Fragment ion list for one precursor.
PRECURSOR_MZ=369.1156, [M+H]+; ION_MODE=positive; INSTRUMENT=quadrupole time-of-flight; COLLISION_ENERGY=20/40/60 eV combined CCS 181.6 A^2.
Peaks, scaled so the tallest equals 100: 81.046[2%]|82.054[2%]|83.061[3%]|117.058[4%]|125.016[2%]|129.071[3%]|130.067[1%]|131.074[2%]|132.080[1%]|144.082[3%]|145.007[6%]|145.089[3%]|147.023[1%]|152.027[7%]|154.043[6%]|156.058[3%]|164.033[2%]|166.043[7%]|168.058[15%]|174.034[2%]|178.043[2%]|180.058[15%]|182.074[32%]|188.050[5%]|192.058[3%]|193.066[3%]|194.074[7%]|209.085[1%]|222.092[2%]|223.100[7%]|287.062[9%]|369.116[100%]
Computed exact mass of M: 368.1074. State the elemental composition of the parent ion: C16H22ClN4O2S+. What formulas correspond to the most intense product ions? 287.062 C12H16ClN2O2S+, 194.074 C11H13ClN+, 182.074 C8H12N3S+, 180.058 C10H11ClN+, 168.058 C7H10N3S+, 166.043 C7H8N3S+, 152.027 C8H7ClN+, 145.007 C4H5N2O2S+. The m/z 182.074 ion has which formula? C8H12N3S+. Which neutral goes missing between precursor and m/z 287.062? C4H6N2. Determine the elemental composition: C16H21ClN4O2S. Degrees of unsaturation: 8. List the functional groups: aniline nitrogen, sulfonamide, benzene ring, imidazole, aryl chloride. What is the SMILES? Cc1c(Cl)cccc1N1CCCN(S(=O)(=O)c2cn(C)cn2)CC1. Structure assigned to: 1-(3-chloro-2-methylphenyl)-4-[(1-methyl-1H-imidazol-4-yl)sulfonyl]-1,4-diazepane.
